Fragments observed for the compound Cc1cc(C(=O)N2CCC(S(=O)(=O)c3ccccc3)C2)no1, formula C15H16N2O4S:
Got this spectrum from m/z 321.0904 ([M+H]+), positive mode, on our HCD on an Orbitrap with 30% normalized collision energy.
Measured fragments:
> 30 % at m/z 128.0340,141.0003 [C6H5O2S+],256.0637.
5–30 % at m/z 95.0489,96.0442 [C5H6NO+],131.0854,179.0814 [C9H11N2O2+],321.0898 [C15H17N2O4S+].
